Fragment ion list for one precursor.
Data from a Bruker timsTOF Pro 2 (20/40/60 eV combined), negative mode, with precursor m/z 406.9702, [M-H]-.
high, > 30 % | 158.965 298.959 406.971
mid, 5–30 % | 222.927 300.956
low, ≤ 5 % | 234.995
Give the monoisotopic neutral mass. 407.9772. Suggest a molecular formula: C14H14Cl2N2O4S2. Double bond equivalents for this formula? 8. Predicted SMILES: c1(S(=O)(=O)Nc2cc(Cl)ccc2Cl)cccc(S(=O)(=O)N(C)C)c1.
